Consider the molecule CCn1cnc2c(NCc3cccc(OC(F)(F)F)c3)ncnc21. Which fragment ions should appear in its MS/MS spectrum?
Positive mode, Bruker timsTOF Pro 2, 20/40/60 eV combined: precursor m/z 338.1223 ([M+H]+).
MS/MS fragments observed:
83.0298; 8 / 109.0456; 25 / 175.0379; 90 C8H6F3O+ / 338.1239; 100 C15H15F3N5O+
